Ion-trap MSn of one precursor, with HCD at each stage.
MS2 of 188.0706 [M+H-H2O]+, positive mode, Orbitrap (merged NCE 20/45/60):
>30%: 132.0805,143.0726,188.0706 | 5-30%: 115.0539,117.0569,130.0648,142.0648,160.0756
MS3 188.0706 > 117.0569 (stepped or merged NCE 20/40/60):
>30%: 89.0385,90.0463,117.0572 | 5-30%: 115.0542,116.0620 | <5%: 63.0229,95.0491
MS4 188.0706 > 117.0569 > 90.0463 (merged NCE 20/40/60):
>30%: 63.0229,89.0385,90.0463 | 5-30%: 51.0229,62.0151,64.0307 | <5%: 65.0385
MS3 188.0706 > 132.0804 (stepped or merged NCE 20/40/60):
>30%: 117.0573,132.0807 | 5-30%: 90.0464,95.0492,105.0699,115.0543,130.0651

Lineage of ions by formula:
C11H10NO2+ -(C3H3O2)-> C8H7N+ -(CHN)-> C7H6+
C11H10NO2+ -(C2O2)-> C9H10N+
1. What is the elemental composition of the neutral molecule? C11H11NO3
2. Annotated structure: O=C(O)Cn1cc(CO)c2ccccc21
